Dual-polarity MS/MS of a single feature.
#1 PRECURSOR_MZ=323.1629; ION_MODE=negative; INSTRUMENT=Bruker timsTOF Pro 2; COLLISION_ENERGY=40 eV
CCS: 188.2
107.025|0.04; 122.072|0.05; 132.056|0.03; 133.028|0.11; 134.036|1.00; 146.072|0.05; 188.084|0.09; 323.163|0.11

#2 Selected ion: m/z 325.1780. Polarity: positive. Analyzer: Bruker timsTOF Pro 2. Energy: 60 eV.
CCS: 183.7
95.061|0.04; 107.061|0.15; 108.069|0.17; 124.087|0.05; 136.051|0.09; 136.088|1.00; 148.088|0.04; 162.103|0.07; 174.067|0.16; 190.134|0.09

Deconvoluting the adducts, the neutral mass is 324.1702 from 323.1629 as [M-H]-; 324.1707 from 325.1780 as [M+H]+.
Question: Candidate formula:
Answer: C17H20N6O
Question: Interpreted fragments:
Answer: from the [M+H]+ precursor, 174.067 C9H8N3O+, 136.088 C7H10N3+, 136.051 C6H6N3O+, 108.069 C6H8N2+, 107.061 C6H7N2+
Question: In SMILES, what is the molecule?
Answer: Cc1cc(N2CCC(n3c(=O)[nH]c4cccnc43)CC2)nc(C)n1
